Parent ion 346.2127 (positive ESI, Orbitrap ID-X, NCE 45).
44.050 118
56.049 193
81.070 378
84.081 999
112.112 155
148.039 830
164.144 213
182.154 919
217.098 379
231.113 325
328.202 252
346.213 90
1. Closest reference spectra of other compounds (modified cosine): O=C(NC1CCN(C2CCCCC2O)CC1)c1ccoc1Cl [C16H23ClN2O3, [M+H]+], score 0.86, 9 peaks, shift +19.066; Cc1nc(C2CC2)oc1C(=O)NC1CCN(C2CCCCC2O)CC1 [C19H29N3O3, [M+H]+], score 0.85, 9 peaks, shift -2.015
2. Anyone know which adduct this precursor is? [M+H]+
3. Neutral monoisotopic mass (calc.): 345.2052
4. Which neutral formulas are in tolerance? C19H27N3O3 (+0.5 ppm), C9H25F2N9O3 (+1.7 ppm), C14H30F3N3OS (-2.2 ppm), C12H24FN9O2 (+5.0 ppm); 17 CHNOPSFCl formulas within 5 ppm
5. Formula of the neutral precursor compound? C19H27N3O3
6. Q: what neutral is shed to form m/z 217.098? C7H15NO
7. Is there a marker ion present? 84.081 = tetrahydropyridinium (piperidine type)
8. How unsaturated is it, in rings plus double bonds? 8
9. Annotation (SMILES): NC(=O)c1cccc(C(=O)NC2CCN(C3CCCCC3O)CC2)c1
